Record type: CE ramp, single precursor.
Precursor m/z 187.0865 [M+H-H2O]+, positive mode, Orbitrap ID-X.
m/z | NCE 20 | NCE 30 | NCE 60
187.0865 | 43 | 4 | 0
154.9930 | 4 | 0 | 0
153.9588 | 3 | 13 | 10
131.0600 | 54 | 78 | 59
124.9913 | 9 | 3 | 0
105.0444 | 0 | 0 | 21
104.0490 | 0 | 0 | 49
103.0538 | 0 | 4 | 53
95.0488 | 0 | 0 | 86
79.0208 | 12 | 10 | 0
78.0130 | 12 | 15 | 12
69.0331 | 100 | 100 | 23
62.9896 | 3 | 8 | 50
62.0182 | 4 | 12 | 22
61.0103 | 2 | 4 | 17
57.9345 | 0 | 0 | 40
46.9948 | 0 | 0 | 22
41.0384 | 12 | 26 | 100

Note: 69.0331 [C4H5O+] is the top peak at low CE, replaced by 41.0384 [C3H5+] once the energy is high.
- Product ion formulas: 131.0600 C8H7N2+; 69.0331 C4H5O+; 41.0384 C3H5+
- Write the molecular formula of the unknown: C11H12N2O2
- Compound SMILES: CC(Cn1ncc2ccccc21)C(=O)O
- Annotated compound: 3-(1H-indazol-1-yl)-2-methylpropanoic acid
